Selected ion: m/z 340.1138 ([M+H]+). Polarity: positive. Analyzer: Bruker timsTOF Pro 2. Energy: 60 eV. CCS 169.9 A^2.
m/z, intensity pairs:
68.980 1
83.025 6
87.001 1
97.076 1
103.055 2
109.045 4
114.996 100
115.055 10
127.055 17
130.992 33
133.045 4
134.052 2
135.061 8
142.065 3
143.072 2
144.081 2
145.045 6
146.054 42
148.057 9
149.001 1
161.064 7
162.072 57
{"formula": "C15H18FN3O3S", "smiles": "CCn1nccc1S(=O)(=O)N1CC(O)CC1c1cccc(F)c1"}
